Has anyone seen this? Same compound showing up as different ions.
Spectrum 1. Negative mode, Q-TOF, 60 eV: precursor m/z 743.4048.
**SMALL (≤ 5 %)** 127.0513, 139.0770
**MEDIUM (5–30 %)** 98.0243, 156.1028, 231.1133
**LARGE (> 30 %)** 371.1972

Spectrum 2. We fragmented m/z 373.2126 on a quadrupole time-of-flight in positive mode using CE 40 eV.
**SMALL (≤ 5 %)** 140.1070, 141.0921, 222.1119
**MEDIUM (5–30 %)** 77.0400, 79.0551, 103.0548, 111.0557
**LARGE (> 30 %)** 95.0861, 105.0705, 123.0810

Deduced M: 372.2060 from 743.4048 as [2M-H]-; 372.2053 from 373.2126 as [M+H]+.
1. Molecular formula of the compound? C21H28N2O4
2. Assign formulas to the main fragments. from the [2M-H]- precursor, 371.1972 C21H27N2O4-, 231.1133 C13H15N2O2-, 156.1028 C8H14NO2-, 98.0243 C4H4NO2-
3. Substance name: 2-[5-oxo-1-(1-phenylethyl)pyrrolidine-3-amido]cycloheptane-1-carboxylic acid
4. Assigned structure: CC(c1ccccc1)N1CC(C(=O)NC2CCCCCC2C(=O)O)CC1=O
